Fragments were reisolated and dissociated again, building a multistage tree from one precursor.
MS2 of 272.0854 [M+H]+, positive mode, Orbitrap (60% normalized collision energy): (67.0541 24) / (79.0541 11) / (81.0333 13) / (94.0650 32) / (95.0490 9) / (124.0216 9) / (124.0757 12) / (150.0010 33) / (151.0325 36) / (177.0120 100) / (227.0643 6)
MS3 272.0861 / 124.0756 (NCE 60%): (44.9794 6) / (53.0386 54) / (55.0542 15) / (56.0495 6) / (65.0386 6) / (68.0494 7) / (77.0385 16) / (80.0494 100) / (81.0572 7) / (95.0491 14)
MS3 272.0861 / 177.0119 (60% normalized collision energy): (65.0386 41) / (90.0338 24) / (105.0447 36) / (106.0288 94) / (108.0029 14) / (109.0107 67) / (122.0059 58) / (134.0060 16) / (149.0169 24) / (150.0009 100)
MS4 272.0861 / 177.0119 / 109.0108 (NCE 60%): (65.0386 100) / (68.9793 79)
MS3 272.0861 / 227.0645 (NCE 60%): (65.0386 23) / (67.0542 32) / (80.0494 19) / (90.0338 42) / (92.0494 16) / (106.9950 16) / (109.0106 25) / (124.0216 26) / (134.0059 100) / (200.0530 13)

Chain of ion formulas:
C14H14N3OS+, minus CH3NO gives C13H11N2S+
{"formula": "C14H13N3OS", "smiles": "c12ccccc1nc(-n1[nH]c3c(c1=O)CCCC3)s2"}
